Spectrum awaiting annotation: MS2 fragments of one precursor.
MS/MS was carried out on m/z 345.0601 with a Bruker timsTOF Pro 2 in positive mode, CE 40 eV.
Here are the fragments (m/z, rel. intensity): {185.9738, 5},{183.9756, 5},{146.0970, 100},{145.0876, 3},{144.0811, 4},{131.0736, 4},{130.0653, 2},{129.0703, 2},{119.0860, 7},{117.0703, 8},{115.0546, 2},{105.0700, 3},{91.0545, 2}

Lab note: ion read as [M+H]+, so M = 345.0601 - 1.0073 = 344.0528 Da.
Elemental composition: C17H17BrN2O, +1.2 ppm, RDBE 10.
Formulas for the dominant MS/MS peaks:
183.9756 C7H7BrN+, loss of C10H11NO
146.0970 C10H12N+, loss of C7H6BrNO
144.0811 C10H10N+, loss of C7H8BrNO
131.0736 C9H9N+, loss of C8H9BrNO
119.0860 C9H11+, loss of C8H7BrN2O
117.0703 C9H9+, loss of C8H9BrN2O
Thus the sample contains N-(3-bromophenyl)-2-(1,2,3,4-tetrahydroisoquinolin-2-yl)acetamide (C17H17BrN2O), drawn as O=C(CN1CCc2ccccc2C1)Nc1cccc(Br)c1.
